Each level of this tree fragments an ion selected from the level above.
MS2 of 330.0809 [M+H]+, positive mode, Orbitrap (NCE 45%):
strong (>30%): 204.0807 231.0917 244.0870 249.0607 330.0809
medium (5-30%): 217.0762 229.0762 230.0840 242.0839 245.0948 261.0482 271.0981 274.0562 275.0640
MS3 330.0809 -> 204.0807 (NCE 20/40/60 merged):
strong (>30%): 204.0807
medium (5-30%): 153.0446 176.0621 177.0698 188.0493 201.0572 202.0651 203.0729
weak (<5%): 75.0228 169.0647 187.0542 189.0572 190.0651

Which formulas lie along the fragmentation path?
C18H12N5S+ -(C3H2N4S)-> C15H10N+
Suggest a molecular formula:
C18H11N5S
What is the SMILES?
c1ccc(-c2cc(-c3nn4cnnc4s3)c3ccccc3n2)cc1
